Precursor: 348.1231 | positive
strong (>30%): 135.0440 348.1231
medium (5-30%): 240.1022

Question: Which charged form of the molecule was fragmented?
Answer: [M+H]+
Question: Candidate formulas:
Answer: C21H17NO4 (+0.2 ppm), C10H22FN3O7S (-1.2 ppm), C14H14F5N5 (-3.2 ppm), C13H22Cl2F3N3 (+4.4 ppm); 38 CHNOPSFCl formulas within 5 ppm
Question: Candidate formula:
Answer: C21H17NO4
Question: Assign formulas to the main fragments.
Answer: 240.1022 C15H14NO2+, 135.0440 C8H7O2+
Question: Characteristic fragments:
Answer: 135.0440 = methylenedioxybenzyl or methoxybenzoyl
Question: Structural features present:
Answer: amide, methoxy, benzene ring
Question: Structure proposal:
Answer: COc1ccccc1C(=O)Nc1ccc2c(c1)COc1ccccc1O2
Question: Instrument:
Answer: Orbitrap ID-X
Question: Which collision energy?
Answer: NCE 20
